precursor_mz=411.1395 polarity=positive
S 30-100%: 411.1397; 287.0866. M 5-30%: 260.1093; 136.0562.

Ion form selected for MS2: [M+H]+
Which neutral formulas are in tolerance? C19H23FN2O5S (+2.6 ppm), C17H20F2N6O2S (-3.5 ppm), C18H26F3O3PS (+7.3 ppm); 195 CHNOPSFCl formulas within 10 ppm
Q: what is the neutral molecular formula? C19H23FN2O5S
Structure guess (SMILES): COc1ccc(OCCNc2ccc(F)c(S(=O)(=O)N3CCOCC3)c2)cc1
Which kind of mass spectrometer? Bruker timsTOF Pro 2
Collision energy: 20 eV
Collision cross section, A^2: 199.5
